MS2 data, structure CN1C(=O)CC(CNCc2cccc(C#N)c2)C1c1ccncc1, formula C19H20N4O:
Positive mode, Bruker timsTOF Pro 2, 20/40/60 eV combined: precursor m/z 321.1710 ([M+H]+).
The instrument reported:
mz,intensity,formula
80.0500,35,C5H6N+
89.0391,13,C7H5+
103.0548,10,C8H7+
105.0452,29,C6H5N2+
116.0500,62,C8H6N+
118.0649,11,C8H8N+
120.0813,9,C8H10N+
130.0654,95,C9H8N+
132.0809,15,C9H10N+
145.0762,12,C9H9N2+
147.0917,12,C9H11N2+
158.0604,15,C10H8NO+
161.1077,31,C10H13N2+
177.1028,16,C10H13N2O+
189.1027,100,C11H13N2O+
321.1714,96,C19H21N4O+
Collision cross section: 263.9
